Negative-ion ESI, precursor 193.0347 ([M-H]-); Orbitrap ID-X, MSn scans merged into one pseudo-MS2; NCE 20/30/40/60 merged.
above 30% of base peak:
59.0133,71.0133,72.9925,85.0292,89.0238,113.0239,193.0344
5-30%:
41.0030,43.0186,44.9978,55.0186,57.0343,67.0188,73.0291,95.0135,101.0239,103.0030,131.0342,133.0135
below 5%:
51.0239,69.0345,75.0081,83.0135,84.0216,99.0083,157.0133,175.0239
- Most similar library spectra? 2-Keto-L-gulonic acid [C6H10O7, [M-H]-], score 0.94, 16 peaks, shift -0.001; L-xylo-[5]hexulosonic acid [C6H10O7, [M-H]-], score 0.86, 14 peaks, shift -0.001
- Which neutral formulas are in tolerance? C7H9ClF2N2 (-1.3 ppm), C5H5F3N4O (+2.2 ppm), C6H10O7 (-3.5 ppm), C7H11FO3S (+3.5 ppm)
- Based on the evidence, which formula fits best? C6H10O7
- formula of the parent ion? C6H9O7-
- Molecule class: Organic oxygen compounds > Organooxygen compounds > Carbohydrates and carbohydrate conjugates
- Biosynthetic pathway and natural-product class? Carbohydrates; Saccharides
- What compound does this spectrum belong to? D-GalA
- SMILES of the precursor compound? C1(O)C(C(=O)O)OC(O)C(O)C1O
- Isolated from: Solanum lycopersicum, Eremurus turkestanicus, among others
